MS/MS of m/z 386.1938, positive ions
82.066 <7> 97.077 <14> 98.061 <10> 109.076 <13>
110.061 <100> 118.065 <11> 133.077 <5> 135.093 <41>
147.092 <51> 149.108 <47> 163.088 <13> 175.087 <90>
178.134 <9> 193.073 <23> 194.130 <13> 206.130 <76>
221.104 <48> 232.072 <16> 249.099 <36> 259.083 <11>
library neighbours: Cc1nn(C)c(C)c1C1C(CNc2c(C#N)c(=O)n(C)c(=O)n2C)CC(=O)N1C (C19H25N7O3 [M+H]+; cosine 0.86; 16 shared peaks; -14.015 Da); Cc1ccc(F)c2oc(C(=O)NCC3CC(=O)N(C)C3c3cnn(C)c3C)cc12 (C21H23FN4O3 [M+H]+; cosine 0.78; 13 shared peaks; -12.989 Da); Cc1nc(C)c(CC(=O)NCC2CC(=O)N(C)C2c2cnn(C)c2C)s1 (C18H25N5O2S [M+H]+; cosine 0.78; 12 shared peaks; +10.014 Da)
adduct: [M+H]+
neutral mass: 385.1862
formula: C18H23N7O3
fragments: 206.130 C11H16N3O+, 175.087 C10H11N2O+, 110.061 C6H8NO+
smiles: Cc1c(C2C(CNc3c(C#N)c(=O)n(C)c(=O)n3C)CC(=O)N2C)cnn1C
instrument: Bruker timsTOF Pro 2
collision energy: 40 eV
ccs: 188.5
